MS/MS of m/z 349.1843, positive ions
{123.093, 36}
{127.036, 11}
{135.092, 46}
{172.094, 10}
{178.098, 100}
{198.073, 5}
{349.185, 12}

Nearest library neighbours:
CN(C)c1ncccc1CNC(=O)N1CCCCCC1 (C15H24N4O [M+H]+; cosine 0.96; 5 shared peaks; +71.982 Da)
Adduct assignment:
[M+H]+
Neutral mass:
348.1762
Top-ranked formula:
C18H22F2N4O
Fragmentation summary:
198.073 C10H10F2NO+, 178.098 C9H12N3O+, 172.094 C9H12F2N+, 127.036 C7H5F2+
Which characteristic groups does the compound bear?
urea; benzene ring; pyridine; aryl fluoride
Propose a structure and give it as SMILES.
CCN(Cc1c(F)cccc1F)C(=O)NCc1cccnc1N(C)C
Compound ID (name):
3-[(2,6-difluorophenyl)methyl]-1-{[2-(dimethylamino)pyridin-3-yl]methyl}-3-ethylurea
Instrument:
Bruker timsTOF Pro 2
Energy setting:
20 eV
CCS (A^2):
179.9
